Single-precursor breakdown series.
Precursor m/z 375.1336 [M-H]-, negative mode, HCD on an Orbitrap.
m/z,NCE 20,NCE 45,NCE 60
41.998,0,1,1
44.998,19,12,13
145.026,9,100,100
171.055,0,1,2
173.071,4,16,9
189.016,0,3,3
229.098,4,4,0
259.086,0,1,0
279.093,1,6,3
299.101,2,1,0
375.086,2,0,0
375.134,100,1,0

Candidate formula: C20H19F3N2O2. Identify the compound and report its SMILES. CCC(=O)N1CCCc2ccc(NC(=O)c3ccccc3C(F)(F)F)cc21.
